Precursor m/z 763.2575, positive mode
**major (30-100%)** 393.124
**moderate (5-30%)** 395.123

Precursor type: [2M+Na]+. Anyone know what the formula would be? C20H22N2O3S. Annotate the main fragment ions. 393.124 C20H22N2NaO3S+. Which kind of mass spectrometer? Bruker timsTOF Pro 2. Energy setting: 40 eV. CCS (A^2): 262.3.
